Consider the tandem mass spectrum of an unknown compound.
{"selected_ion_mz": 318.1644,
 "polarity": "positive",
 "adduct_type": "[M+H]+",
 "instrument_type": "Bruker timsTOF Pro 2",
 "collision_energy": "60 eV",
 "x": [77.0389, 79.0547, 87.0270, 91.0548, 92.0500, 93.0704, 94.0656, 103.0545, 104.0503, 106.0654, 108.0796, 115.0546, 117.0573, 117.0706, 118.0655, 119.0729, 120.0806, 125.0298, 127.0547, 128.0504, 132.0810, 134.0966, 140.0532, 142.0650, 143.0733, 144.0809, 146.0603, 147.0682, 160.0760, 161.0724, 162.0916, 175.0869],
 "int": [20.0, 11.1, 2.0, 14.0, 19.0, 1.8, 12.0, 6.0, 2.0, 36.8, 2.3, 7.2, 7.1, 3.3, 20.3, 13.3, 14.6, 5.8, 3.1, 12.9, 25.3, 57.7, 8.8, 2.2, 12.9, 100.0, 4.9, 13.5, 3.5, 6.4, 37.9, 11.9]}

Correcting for [M+H]+, the parent compound comes out at 318.1644 - 1.0073 = 317.1571 Da.
Formula: C17H23N3OS, +3.0 ppm, RDBE 8 (one of 32 candidates at 10 ppm).
Explained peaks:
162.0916 C10H12NO+, loss of C7H12N2S
144.0809 C10H10N+, loss of C7H14N2OS
134.0966 C9H12N+, loss of C8H12N2OS
132.0810 C9H10N+, loss of C8H14N2OS
118.0655 C8H8N+, loss of C9H16N2OS
Bond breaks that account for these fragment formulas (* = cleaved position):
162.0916 *C(=O)c1ccc(C)nc1C(C)C
134.0966 *c1ccc(C)nc1C(C)C
132.0810 *c1ccc(C)nc1C(C)C
This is N-[2-(5-ethyl-1,3-thiazol-2-yl)ethyl]-6-methyl-2-(propan-2-yl)pyridine-3-carboxamide (C17H23N3OS): CCc1cnc(CCNC(=O)c2ccc(C)nc2C(C)C)s1
